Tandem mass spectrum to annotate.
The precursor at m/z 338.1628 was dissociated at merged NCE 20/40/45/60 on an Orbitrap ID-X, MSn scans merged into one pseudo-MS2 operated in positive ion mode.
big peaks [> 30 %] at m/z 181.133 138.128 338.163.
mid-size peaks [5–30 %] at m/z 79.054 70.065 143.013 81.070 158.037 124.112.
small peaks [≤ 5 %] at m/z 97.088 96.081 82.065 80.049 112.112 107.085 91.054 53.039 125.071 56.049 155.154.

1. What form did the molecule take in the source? [M+H]+
2. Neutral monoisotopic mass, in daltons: 337.1557
3. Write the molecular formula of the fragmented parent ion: C17H25ClN3O2+
4. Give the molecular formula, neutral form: C17H24ClN3O2
5. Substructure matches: methoxy, tertiary amine, urea, benzene ring, piperidine, aryl chloride
6. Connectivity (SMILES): N(C(=O)NC1CC2CCCC(C1)N2C)c1cc(Cl)ccc1OC
